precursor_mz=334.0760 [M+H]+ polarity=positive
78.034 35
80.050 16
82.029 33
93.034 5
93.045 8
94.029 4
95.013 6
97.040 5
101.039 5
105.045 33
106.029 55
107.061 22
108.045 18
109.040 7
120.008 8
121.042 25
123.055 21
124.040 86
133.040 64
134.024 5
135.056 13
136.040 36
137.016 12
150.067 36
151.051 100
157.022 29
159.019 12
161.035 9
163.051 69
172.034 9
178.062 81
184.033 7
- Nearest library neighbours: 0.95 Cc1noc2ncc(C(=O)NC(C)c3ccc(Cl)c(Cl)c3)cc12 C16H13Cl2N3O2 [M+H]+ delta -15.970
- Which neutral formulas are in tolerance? C10H21Cl2N3O3S (+2.0 ppm), C16H13ClFN3O2 (+2.1 ppm), C8H17ClFN5O4S (+4.0 ppm), C12H17FN3O3PS (-7.5 ppm), C13H13F2NO7 (+8.2 ppm); 76 CHNOPSFCl formulas within 10 ppm
- Formula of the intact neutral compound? C16H13ClFN3O2
- What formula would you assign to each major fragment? 172.034 C8H8ClFN+; 163.051 C8H7N2O2+; 161.035 C8H5N2O2+; 157.022 C8H7ClF+; 135.056 C7H7N2O+; 107.061 C6H7N2+; 105.045 C6H5N2+; 93.045 C5H5N2+
- Top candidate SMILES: Cc1noc2ncc(C(=O)NC(C)c3ccc(F)c(Cl)c3)cc12
- MS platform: Bruker timsTOF Pro 2
- CE: 40 eV
- CCS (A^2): 184.5
